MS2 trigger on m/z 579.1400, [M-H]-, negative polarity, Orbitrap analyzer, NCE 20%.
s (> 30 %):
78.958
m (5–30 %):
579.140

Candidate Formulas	C26H31ClFN4O4PS (-0.6 ppm), C19H29ClN8O9S (+1.0 ppm), C23H26FN6O9P (-1.7 ppm), C20H31Cl2FN10OS2 (-2.1 ppm), C20H33Cl2F6N2O4P (+2.3 ppm); 425 CHNOPSFCl formulas within 5 ppm
Formula	C23H26FN6O9P
Precursor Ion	C23H25FN6O9P-
Rdbe	14
Smiles	COc1cc(Nc2ncc(F)c(Nc3ccc4c(n3)N(COP(=O)(O)O)C(=O)C(C)(C)O4)n2)cc(OC)c1OC
Name	Fostamatinib
